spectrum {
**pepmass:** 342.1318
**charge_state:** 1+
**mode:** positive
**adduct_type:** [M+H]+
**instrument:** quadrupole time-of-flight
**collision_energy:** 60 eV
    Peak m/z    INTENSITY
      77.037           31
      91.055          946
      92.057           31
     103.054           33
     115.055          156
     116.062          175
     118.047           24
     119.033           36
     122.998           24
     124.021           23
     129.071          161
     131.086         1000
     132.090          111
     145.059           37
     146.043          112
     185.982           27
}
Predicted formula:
C17H18F3NO3
Seeing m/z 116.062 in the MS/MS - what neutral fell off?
C8H11F3NO3
Diagnostic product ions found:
91.055 = benzyl/tropylium, 77.037 = phenyl
Annotated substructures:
carboxylic acid; amide; benzene ring; pyrrolidine; trifluoromethyl
Annotated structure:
O=C(C1CCCc2ccccc21)N1CCC(C(=O)O)(C(F)(F)F)C1
